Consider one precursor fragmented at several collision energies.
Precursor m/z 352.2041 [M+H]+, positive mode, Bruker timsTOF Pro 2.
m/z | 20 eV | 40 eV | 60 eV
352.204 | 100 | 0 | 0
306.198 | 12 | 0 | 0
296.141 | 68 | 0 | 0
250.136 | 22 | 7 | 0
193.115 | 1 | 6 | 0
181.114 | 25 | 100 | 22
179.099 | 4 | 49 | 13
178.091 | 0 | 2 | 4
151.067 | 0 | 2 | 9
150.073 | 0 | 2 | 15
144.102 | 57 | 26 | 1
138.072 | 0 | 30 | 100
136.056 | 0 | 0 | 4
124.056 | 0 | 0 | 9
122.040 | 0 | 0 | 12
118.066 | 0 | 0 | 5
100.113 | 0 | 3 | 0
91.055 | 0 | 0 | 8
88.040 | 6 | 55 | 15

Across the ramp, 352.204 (C18H27FN3O3+) is the base peak at the low end and 138.072 (C8H9FN+) at the high end.
fragments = 306.198 C17H25FN3O+, 296.141 C14H19FN3O3+, 250.136 C13H17FN3O+, 181.114 C10H14FN2+, 179.099 C10H12FN2+, 150.073 C9H9FN+, 144.102 C7H14NO2+, 138.072 C8H9FN+
formula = C18H26FN3O3
smiles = CCC(C)N(CC(=O)O)CC(=O)N1CCN(c2ccccc2F)CC1
